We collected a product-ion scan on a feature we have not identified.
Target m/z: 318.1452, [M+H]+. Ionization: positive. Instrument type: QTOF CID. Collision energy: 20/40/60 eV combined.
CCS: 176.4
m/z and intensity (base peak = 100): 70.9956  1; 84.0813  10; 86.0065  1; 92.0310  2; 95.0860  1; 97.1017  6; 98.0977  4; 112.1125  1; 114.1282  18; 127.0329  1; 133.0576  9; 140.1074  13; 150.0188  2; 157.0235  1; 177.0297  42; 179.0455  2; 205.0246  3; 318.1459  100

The [M+H]+ assignment implies a neutral mass of 318.1452 - 1.0073 = 317.1379 Da.
Elemental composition C14H21F2N3OS (+1.8 ppm, RDBE 5), picked from 41 formulas within 10 ppm.
MS2 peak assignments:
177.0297 C6H7F2N2S+, loss of C8H15NO
140.1074 C8H14NO+, loss of C6H8F2N2S
114.1282 C7H16N+, loss of C7H6F2N2OS
97.1017 C7H13+, loss of C7H9F2N3OS
84.0813 C5H10N+, loss of C9H12F2N2OS; tetrahydropyridinium (piperidine type)
Structural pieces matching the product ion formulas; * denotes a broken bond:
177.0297 *Cc1csc(NCC(F)F)n1
140.1074 *C(=O)N1CCCC(C)C1C
114.1282 *N1CCCC(C)C1C
97.1017 *CCCC(C)C(*)C
In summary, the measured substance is CC1CCCN(C(=O)Cc2csc(NCC(F)F)n2)C1C, of composition C14H21F2N3OS.
